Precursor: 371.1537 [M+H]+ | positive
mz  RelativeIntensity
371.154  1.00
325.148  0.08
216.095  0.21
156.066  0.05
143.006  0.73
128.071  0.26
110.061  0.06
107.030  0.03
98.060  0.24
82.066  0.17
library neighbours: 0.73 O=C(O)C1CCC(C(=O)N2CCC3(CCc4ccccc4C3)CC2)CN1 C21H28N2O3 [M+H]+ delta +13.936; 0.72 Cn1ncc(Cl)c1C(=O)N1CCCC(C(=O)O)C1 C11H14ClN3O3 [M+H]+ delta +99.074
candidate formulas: C18H24ClFN2O3 (+1.3 ppm), C15H25ClF2N2O4 (-1.8 ppm), C10H23ClN8O5 (-4.2 ppm), C14H28FN2O4PS (-7.3 ppm); 89 CHNOPSFCl formulas within 10 ppm
formula: C18H24ClFN2O3
neutral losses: CH2O2 (formic acid (or H2O + CO)) to 325.148
rdbe: 7
smiles: CC(C)CN(Cc1ccc(F)c(Cl)c1)C(=O)C1CCC(C(=O)O)NC1
instrument: Bruker timsTOF Pro 2
collision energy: stepped 20/40/60 eV
ccs: 189.1
